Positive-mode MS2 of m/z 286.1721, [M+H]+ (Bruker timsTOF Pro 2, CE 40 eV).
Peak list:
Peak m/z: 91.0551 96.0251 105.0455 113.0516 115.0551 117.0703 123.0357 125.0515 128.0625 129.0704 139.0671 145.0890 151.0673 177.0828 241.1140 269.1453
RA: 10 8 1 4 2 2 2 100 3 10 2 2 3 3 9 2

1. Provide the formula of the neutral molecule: C17H20FN3
2. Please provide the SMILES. NCC1(c2ccccc2)CCN(c2ncccc2F)CC1
